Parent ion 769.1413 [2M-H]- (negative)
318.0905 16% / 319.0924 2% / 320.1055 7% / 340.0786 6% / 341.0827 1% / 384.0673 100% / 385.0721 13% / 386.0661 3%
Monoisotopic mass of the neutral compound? 385.0751. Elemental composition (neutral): C17H20ClNO5S. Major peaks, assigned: 384.0673 C17H19ClNO5S-, 320.1055 C17H19ClNO3-, 318.0905 C17H17ClNO3-. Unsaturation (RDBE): 8. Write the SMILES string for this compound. CC(C)(C(=O)N1CC2(C1)C(C(=O)O)CCS2(=O)=O)c1ccccc1Cl. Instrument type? Bruker timsTOF Pro 2. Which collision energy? 40 eV. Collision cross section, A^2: 254.1.
